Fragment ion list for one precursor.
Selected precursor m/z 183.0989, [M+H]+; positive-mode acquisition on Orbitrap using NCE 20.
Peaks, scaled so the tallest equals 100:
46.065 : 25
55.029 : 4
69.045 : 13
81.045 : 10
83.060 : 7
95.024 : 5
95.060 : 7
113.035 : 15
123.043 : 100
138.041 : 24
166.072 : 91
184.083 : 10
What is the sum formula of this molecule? C6H10N6O. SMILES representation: N(=NN(C)C)c1nc[nH]c1C(N)=O. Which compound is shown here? dacarbazine.
